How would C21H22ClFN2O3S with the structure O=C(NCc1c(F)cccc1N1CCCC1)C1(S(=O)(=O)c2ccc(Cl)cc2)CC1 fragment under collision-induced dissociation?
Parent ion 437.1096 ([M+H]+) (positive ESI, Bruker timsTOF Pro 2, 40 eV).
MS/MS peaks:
    [178.103,999] C11H13FN+
    [138.995,107]
    [242.989,101] C10H8ClO3S+
    [166.103,35] C10H13FN+
    [136.056,33] C8H7FN+
